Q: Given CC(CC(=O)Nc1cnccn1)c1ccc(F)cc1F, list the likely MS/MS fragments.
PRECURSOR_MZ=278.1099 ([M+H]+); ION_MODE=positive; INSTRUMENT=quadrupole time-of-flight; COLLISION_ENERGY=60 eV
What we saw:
**Abundant [30-100%]** 96.0563, 101.0391 [C8H5+]
**Less abundant [5-30%]** 69.0456, 121.0453 [C8H6F+], 127.0356 [C7H5F2+], 141.0516 [C8H7F2+]
**Low abundance [0-5%]** 75.0234 [C6H3+], 79.0292 [C4H3N2+], 129.0451
